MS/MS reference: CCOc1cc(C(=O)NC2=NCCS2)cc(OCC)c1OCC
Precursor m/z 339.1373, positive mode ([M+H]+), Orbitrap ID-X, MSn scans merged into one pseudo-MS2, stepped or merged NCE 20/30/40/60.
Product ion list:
- minor [below 5%]: 43.018 [C2H3O+], 50.015, 55.018, 79.054, 107.049, 125.060
- intermediate [5-30%]: 97.028, 107.013, 125.023, 143.034, 181.049
- dominant [above 30% of base peak]: 51.023, 79.018, 153.018, 209.081 [C11H13O4+], 237.112 [C13H17O4+]
